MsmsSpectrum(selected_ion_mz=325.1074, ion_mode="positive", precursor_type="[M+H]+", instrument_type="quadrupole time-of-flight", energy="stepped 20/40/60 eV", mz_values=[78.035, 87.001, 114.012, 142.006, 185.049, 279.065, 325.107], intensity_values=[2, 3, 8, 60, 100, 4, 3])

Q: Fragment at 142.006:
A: C6H5ClNO+
Q: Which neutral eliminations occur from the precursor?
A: C2H6O (ethanol) to 279.065
Q: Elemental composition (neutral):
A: C14H17ClN4O3
Q: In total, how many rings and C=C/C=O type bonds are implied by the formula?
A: 8
Q: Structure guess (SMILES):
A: CCOC(=O)c1cn(CCNC(=O)c2cc(Cl)cn2C)cn1
